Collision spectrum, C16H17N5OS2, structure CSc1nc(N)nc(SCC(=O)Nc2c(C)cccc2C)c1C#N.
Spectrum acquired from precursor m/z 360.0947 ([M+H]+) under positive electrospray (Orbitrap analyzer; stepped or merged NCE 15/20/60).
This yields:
m/z,Intensity,label
239.0056,100.0,C8H7N4OS2+
211.0102,33.1,C7H7N4S2+
95.9897,10.2,
138.0115,9.1,C5H4N3S+
168.9883,8.5,C6H5N2S2+
61.0102,8.1,
360.0947,7.9,C16H18N5OS2+
156.9883,3.4,C5H5N2S2+
90.9665,2.8,
181.9836,2.2,C6H4N3S2+
183.9992,2.1,C6H6N3S2+
